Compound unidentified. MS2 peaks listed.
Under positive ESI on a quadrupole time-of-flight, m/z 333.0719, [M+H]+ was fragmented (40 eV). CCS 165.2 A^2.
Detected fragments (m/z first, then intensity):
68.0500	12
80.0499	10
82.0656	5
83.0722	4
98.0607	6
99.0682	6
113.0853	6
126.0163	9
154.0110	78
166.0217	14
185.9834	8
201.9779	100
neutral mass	332.0642
precursor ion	C13H15F2N2O4S+
fragments	201.9779 C7H2F2NO2S+; 80.0499 C5H6N+; 68.0500 C4H6N+
formula	C13H14F2N2O4S
rdbe	7
groups	alcohol, methoxy, nitrile, sulfonamide, benzene ring, pyrrolidine, aryl fluoride
name	3,5-difluoro-4-{[(2S,4R)-2-(hydroxymethyl)-4-methoxypyrrolidin-1-yl]sulfonyl}benzonitrile
smiles	c1c(C#N)cc(F)c(S(=O)(=O)N2CC(OC)CC2CO)c1F
